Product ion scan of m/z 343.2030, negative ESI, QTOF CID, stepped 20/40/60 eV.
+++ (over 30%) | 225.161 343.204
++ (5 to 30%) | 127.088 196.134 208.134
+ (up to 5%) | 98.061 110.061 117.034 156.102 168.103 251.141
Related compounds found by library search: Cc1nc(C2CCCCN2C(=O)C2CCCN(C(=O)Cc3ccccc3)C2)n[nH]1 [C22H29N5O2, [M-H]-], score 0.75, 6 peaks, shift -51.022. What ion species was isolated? [M-H]-. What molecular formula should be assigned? C20H28N2O3. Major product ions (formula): 225.161 C12H21N2O2-, 196.134 C11H18NO2-, 127.088 C6H11N2O-. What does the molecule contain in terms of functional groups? amide; alcohol; benzene ring; piperidine. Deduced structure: O=C(NCC1CCCC1O)C1CCCN(C(=O)Cc2ccccc2)C1.
